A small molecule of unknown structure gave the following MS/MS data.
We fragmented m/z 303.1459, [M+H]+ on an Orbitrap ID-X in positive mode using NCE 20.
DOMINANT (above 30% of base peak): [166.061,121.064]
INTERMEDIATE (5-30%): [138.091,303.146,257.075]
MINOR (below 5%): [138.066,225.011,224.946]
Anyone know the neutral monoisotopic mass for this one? 302.1379. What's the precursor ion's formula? C15H19N4O3+. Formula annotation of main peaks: 166.061 C7H8N3O2+; 138.091 C8H12NO+; 138.066 C6H8N3O+; 121.064 C8H9O+. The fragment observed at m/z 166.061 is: C7H8N3O2+. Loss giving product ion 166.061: C8H11NO. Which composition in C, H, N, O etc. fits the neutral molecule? C15H18N4O3. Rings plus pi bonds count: 9. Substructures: amide; methoxy; benzene ring; pyrimidine. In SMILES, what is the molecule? COc1ccccc1CNC(=O)Cn1c(N)nc(C)cc1=O. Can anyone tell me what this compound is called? 2-(2-AMINO-4-METHYL-6-OXO-1,6-DIHYDROPYRIMIDIN-1-YL)-N-[(2-METHOXYPHENYL)METHYL]ACETAMIDE.
